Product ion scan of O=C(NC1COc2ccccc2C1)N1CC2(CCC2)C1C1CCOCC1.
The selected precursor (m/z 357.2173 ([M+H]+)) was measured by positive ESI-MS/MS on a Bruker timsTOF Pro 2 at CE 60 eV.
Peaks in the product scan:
<mass_to_charge>77.039 79.055 83.050 91.055 93.071 103.055 105.070 133.065</mass_to_charge>
<I>32 35 13 35 22 16 100 33</I>
